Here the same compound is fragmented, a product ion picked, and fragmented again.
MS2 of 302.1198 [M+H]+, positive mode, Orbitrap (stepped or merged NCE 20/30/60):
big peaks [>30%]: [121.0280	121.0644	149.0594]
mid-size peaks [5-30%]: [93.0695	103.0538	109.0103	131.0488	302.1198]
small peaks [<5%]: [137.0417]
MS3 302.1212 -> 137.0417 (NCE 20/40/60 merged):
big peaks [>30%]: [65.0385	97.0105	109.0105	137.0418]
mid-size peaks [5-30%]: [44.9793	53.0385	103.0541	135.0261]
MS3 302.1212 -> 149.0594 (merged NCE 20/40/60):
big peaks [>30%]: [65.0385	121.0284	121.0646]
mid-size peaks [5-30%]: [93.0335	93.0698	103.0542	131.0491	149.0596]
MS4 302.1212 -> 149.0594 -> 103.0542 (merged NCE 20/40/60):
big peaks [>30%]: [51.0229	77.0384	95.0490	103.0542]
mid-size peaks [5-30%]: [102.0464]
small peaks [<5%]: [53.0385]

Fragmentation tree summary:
C17H20NO2S+ -(C9H11NO2)-> C8H9S+
C17H20NO2S+ -(C8H11NS)-> C9H9O2+ -(CH2O2)-> C8H7+
Formula: C17H19NO2S
Smiles: CCOc1ccccc1C(=O)NCC1(c2cccs2)CC1
